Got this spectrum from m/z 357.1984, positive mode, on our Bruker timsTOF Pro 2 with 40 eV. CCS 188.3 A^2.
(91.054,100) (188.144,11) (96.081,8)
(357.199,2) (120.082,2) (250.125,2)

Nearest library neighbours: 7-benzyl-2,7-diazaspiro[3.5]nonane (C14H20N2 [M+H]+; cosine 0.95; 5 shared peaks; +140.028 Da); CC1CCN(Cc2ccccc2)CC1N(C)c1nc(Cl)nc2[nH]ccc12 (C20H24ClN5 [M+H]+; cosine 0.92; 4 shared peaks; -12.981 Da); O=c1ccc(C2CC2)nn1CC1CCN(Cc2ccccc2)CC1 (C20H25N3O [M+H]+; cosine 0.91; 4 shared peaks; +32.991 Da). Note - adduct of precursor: [M+H]+. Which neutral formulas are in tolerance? C21H25FN2O2 (+3.1 ppm), C16H31F2O4P (-4.7 ppm), C18H29ClF4 (+4.9 ppm), C10H25FN8O5 (-5.8 ppm); 47 CHNOPSFCl formulas within 10 ppm. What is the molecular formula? C21H25FN2O2. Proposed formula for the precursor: C21H26FN2O2+. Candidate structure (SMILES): CC1CC(NC(=O)COc2ccc(F)cc2)CCN1Cc1ccccc1.
